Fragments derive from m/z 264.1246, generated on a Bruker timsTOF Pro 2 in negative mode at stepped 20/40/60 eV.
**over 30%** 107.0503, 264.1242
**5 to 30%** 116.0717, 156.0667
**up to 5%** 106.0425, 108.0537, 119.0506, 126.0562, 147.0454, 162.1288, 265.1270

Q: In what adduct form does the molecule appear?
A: [M-H]-
Q: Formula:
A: C14H19NO4
Q: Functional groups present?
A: carboxylic acid, amide, benzene ring
Q: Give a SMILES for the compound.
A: Cc1ccccc1OCC(=O)NC(C(=O)O)C(C)C
